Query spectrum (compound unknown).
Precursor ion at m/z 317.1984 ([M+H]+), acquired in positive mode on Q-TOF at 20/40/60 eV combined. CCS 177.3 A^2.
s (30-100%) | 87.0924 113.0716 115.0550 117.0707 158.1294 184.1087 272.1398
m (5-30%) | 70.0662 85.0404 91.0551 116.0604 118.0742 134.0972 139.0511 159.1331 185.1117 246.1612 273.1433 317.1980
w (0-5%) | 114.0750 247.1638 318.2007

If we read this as [M+H]+, the neutral should be 317.1984 - 1.0073 = 316.1911 Da.
Within 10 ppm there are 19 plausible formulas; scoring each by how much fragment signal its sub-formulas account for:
C8H26FN8O2P +3.4 ppm, 66%
C17H24N4O2 +3.8 ppm, 80%
C14H28N4O2S -6.9 ppm, 54%
C10H21FN10O +8.7 ppm, 67%
C17H24N4O2 explains m/z 139.0511 as C6H7N2O2+, a fragment for which C10H21FN10O has no subformula.
Final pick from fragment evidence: C17H24N4O2, at +3.8 ppm, RDBE 8.
Here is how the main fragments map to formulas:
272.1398 C15H18N3O2+, loss of dimethylamine or ethylamine (C2H7N)
184.1087 C8H14N3O2+, loss of C9H11N
158.1294 C7H16N3O+, loss of C10H9NO
117.0707 C9H9+, loss of C8H16N4O2
115.0550 C9H7+, loss of C8H18N4O2
113.0716 C5H9N2O+, loss of C12H16N2O
87.0924 C4H11N2+, loss of C13H14N2O2
Q: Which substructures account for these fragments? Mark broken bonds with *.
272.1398 *C(=O)N1CCC(NC(=O)NC2CC2c2ccccc2)C1
184.1087 *C(=O)NC1CCN(C(=O)NCC)C1
158.1294 *NC1CCN(C(=O)NCC)C1
117.0707 *C1CC1c1ccccc1
These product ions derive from CCNC(=O)N1CCC(NC(=O)NC2CC2c2ccccc2)C1, molecular formula C17H24N4O2.
